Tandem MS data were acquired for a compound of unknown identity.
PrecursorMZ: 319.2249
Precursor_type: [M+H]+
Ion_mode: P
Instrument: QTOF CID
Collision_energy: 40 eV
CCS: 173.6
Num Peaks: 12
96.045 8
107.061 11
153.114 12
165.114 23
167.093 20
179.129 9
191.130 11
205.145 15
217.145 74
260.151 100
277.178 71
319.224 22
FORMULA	C16H26N6O
GROUPS	urea; piperidine
SMILES	CCc1nnc(N2CCC3C(C2)NC(=O)N3C(C)C)nc1CC
NAME	(3aR,7aS)-5-(5,6-diethyl-1,2,4-triazin-3-yl)-1-(propan-2-yl)-octahydro-1H-imidazo[4,5-c]pyridin-2-one
